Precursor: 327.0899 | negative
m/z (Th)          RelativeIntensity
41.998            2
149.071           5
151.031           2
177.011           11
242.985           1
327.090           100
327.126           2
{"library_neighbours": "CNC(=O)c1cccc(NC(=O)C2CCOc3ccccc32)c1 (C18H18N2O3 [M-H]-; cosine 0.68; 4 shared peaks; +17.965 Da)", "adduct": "[M-H]-", "neutral_mass": "328.0979", "formula": "C18H17ClN2O2", "fragments": "177.011 C10H6ClO-; 149.071 C8H9N2O-", "rdbe": "11", "groups": "amide; benzene ring; aryl chloride", "smiles": "Cc1ccc(NC(=O)C2CC2c2ccc(Cl)cc2)cc1C(N)=O", "instrument": "Orbitrap ID-X", "collision_energy": "NCE 20%"}
